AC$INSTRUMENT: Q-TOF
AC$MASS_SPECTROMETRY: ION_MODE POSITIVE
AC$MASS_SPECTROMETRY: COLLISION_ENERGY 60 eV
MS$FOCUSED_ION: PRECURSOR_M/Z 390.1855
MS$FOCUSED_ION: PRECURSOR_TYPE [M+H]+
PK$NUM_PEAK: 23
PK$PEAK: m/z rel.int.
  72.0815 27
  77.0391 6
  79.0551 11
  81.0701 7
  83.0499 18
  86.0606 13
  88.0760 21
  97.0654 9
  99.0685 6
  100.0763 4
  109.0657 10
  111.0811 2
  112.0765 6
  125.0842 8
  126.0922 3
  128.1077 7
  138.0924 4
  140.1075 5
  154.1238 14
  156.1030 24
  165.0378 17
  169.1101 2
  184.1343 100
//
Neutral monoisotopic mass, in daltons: 389.1773. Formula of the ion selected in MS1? C20H28N3O3S+. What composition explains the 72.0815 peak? C4H10N+. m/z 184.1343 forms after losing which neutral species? C10H10N2OS. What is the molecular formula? C20H27N3O3S. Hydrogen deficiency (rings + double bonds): 9. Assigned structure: c1c(-c2nnc(CN3CCOCC4(CCOCC4)C3)o2)sc2c1CCCC2.
